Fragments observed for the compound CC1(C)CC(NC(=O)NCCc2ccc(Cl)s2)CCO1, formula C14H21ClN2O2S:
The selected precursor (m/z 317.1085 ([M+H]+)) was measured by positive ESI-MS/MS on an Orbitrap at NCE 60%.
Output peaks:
232.0971 (0.24) 214.0865 (0.27) 188.0708 (0.46) 170.0602 (0.63) 144.9874 (1.00) 142.0653 (0.19) 126.0372 (0.22) 110.0185 (0.20) 109.0107 (0.20) 95.0855 (0.43) 74.0600 (0.54) 69.0698 (0.92) 67.0542 (0.39) 56.0495 (0.77) 55.0543 (0.38) 44.0495 (0.29)
